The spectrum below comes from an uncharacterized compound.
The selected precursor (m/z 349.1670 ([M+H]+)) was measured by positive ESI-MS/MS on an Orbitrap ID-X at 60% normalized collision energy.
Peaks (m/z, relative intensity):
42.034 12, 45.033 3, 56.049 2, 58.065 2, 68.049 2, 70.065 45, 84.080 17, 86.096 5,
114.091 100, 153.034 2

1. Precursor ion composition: C17H22FN4O3+
2. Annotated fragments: 114.091 C6H12NO+, 86.096 C5H12N+, 84.080 C5H10N+, 70.065 C4H8N+, 42.034 C2H4N+
3. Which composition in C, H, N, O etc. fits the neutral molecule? C17H21FN4O3
4. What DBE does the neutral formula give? 9
5. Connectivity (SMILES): COc1ccc(F)cc1C(=O)Nc1cnn(CCN2CCOCC2)c1
